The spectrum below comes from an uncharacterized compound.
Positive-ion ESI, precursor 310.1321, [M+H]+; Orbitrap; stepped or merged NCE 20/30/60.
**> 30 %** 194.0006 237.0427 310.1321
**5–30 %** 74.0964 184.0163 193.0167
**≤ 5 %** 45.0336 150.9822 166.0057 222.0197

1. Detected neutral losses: C4H11N (diethylamine) to 237.0427
2. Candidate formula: C15H20ClN3O2
3. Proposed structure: c1(C#N)cc(C(=O)NCCN(CC)CC)c(OC)cc1Cl
